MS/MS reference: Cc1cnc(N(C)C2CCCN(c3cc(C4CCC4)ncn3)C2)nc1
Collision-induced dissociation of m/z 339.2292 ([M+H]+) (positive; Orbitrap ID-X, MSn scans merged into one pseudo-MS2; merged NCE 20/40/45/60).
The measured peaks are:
strong (>30%): 134.0711 188.1180 216.1495 339.2286
medium (5-30%): 51.0229 78.0337 160.0868 162.1024 311.1976
weak (<5%): 56.0494 67.0541 80.0493 105.0446 124.0867
